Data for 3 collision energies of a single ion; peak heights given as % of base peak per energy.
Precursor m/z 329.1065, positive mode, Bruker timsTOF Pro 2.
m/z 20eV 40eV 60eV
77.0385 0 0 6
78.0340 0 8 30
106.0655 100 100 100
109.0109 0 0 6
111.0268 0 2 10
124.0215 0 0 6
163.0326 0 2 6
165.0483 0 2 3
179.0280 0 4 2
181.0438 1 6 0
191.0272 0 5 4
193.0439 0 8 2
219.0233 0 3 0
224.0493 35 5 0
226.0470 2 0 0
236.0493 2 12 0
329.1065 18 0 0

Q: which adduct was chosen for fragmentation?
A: [M+H]+
Q: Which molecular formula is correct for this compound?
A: C16H16N4O2S
Q: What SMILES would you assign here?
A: Cc1oc(C(N)=O)cc1-c1csc(NCCc2ccccn2)n1
Q: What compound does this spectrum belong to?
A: 5-methyl-4-(2-{[2-(pyridin-2-yl)ethyl]amino}-1,3-thiazol-4-yl)furan-2-carboxamide
